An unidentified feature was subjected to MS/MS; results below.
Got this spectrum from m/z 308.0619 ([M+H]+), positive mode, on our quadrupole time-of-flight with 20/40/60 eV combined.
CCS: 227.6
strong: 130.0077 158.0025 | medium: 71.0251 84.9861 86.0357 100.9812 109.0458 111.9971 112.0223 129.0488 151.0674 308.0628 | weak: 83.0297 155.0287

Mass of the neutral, [M+H]+ basis: 308.0619 - 1.0073 = 307.0546 Da
Accurate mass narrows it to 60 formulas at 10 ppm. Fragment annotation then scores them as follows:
C9H11F2N5O3S -1.4 ppm, 100%
C12H10FN5O2S +2.3 ppm, 100%
C10H15FN3O3PS -3.1 ppm, 100%
Fragment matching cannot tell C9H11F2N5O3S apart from C12H10FN5O2S; the correct formula is C12H10FN5O2S (+2.3 ppm, RDBE 10).
Fragments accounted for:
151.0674 C8H8FN2+, loss of C4H3N3O2S
109.0458 C7H6F+, loss of C5H5N5O2S; fluorobenzyl
100.9812 C2HN2OS+, loss of C10H10FN3O
84.9861 C2HN2S+, loss of C10H10FN3O2
71.0251 C2H3N2O+, loss of C10H8FN3OS
Product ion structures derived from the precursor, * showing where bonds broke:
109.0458 *c1ccc(F)c(C)c1
71.0251 *c1noc(*)n1
Identified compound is 5-({[3-(4-fluoro-3-methylphenyl)-1,2,4-oxadiazol-5-yl]methyl}sulfanyl)-4H-1,2,4-triazol-3-ol; C12H10FN5O2S; Cc1cc(-c2noc(CSc3nnc(O)[nH]3)n2)ccc1F
